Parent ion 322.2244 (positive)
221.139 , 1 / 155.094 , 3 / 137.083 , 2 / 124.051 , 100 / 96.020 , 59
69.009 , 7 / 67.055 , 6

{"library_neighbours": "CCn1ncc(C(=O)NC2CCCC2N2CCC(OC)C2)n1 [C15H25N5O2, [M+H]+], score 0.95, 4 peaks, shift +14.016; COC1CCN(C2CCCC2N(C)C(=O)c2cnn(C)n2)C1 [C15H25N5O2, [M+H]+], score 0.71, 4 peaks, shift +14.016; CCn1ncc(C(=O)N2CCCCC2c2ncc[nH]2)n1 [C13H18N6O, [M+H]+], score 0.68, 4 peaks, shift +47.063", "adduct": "[M+H]+", "neutral_mass": "321.2165", "formula": "C16H27N5O2", "fragments": "124.051 C5H6N3O+, 96.020 C3H2N3O+, 67.055 C5H7+", "smiles": "CCn1ncc(C(=O)N(C)C2CCCC2N2CCC(OC)C2)n1", "instrument": "Bruker timsTOF Pro 2", "collision_energy": "60 eV", "ccs": "178.4"}
